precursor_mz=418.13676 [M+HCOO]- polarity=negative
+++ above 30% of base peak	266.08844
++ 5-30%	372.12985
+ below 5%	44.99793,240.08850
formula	C17H19N5O5
class	Nucleosides, nucleotides, and analogues > Purine nucleosides
np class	Carbohydrates / Nucleosides / Purine nucleos(t)ides
groups	phenol, alcohol, benzene ring, imidazole, pyrimidine
smiles	OCC1OC(n2cnc3c(NCc4ccc(O)cc4)ncnc32)C(O)C1O
name	N6-(4-Hydroxybenzyl)-adenosine
instrument	Orbitrap ID-X
collision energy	15% (normalized)
